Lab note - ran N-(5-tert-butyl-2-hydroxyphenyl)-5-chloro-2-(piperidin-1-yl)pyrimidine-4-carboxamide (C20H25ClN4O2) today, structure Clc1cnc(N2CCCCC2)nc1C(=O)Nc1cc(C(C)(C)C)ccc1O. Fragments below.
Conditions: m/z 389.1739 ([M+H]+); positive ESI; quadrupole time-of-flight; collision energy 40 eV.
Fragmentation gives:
w, 0-5%: 140.002 / 333.111 / 355.132 / 356.139 / 369.148 / 389.174
m, 5-30%: 315.101
s, 30-100%: 196.064 / 371.164
CCS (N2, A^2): 201.0
